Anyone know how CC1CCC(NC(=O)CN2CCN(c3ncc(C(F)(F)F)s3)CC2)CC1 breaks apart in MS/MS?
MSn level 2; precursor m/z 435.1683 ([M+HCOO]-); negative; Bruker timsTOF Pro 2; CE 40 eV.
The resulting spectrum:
small peaks:
166.985,301.119,349.035
mid-size peaks:
212.073,349.149,389.157
big peaks:
195.150,235.043,329.141
CCS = 207.4
